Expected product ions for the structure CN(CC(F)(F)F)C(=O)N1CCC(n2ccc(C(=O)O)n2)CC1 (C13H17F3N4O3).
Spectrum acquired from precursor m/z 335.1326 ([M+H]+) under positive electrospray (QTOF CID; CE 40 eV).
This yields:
**> 30 %** 95.0243 [C4H3N2O+] 140.0324 [C4H5F3NO+] 204.0774 222.0885 [C10H12N3O3+]
**5–30 %** 90.0355 110.0606 [C6H8NO+] 113.0347 [C4H5N2O2+] 125.0350 [C5H5N2O2+] 161.0720 169.0594 [C5H8F3N2O+]
**≤ 5 %** 67.0544 [C5H7+] 82.0657 [C5H8N+] 121.0402 [C6H5N2O+] 133.0771 206.0923 [C10H12N3O2+]
